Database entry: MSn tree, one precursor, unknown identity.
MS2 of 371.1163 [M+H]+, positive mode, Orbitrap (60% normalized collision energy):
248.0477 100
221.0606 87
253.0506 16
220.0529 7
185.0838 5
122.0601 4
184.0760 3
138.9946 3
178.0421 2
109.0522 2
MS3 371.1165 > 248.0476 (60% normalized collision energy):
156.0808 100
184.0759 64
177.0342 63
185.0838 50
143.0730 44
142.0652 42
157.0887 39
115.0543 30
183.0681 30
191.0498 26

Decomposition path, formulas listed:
C20H20ClN2O3+ -(C7H9NO)-> C13H11ClNO2+
Q: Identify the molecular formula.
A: C20H19ClN2O3
Q: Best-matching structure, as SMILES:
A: C1(=O)CCC(Nc2ccc(C(=O)Nc3ccc(OC)cc3)cc2Cl)=C1C
